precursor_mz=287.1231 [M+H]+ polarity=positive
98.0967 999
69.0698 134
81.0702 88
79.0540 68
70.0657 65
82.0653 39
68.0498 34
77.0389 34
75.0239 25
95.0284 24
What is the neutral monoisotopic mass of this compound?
286.1151
Formula:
C13H19FN2O2S
Label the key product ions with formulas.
98.0967 C6H12N+, 81.0702 C6H9+, 69.0698 C5H9+
Any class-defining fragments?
77.0389 = phenyl
Which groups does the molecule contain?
secondary amine; sulfonamide; benzene ring; aryl fluoride
Structure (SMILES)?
N1CCCC(N(C)S(=O)(=O)c2cccc(F)c2)CC1
Compound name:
N-(azepan-4-yl)-3-fluoro-N-methylbenzene-1-sulfonamide
Instrument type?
Bruker timsTOF Pro 2
Which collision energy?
60 eV
Collision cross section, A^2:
161.8
